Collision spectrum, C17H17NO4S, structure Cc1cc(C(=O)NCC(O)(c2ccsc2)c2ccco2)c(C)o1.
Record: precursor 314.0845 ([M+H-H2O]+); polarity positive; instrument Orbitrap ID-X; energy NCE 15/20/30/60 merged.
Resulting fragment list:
ABUNDANT, 30-100%: 123.0436 [C7H7O2+]. LESS ABUNDANT, 5-30%: 43.0177 [C2H3O+] 53.0383 [C4H5+] 81.0330 [C5H5O+]. LOW ABUNDANCE, 0-5%: 95.0487 [C6H7O+] 314.0847 [C17H16NO3S+].
